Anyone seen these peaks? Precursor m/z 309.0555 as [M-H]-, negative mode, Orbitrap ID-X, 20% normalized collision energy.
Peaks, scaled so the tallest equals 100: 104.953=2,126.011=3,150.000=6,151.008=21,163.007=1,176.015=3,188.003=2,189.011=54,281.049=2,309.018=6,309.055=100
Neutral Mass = 310.0637
Precursor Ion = C14H9N6OS-
Fragments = 151.008 C5H3N4S-; 150.000 C5H2N4S-
Formula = C14H10N6OS
Rdbe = 13
Groups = thioether, benzene ring, imidazole, pyrimidine
Smiles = c1ccc(-c2nnc(CSc3ncnc4nc[nH]c34)o2)cc1
